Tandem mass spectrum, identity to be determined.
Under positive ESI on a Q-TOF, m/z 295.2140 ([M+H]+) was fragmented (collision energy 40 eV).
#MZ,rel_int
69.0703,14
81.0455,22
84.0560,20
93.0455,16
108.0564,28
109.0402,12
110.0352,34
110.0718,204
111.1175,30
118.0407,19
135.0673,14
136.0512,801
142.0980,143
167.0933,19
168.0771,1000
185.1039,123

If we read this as [M+H]+, the neutral should be 295.2140 - 1.0073 = 294.2067 Da.
11 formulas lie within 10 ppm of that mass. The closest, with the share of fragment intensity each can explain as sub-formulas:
C8H26N10S +1.6 ppm, 87%
C13H31N2O3P -1.7 ppm, 98%
C14H31ClN2O2 -2.3 ppm, 76%
C15H26N4O2 +3.9 ppm, 99%
C10H27ClN8 +6.8 ppm, 81%
Tie-break: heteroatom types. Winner C15H26N4O2 (+3.9 ppm, RDBE 5); runner-up C13H31N2O3P needs more element kinds.
Product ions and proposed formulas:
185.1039 C7H13N4O2+, loss of C8H14
168.0771 C7H10N3O2+, loss of C8H17N
142.0980 C6H12N3O+, loss of C9H15NO
136.0512 C6H6N3O+, loss of C9H21NO
111.1175 C8H15+, loss of C7H12N4O2
110.0718 C5H8N3+, loss of C10H19NO2
110.0352 C4H4N3O+, loss of C11H23NO
Putative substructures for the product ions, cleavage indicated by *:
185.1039 *NC(=O)Nc1ccn(CCOC)n1
168.0771 *C(=O)Nc1ccn(CCOC)n1
142.0980 *Nc1ccn(CCOC)n1
136.0512 *CCn1ccc(NC(*)=O)n1
Annotation: COCCn1ccc(NC(=O)NC2CCC(C)(C)CC2)n1, C15H26N4O2
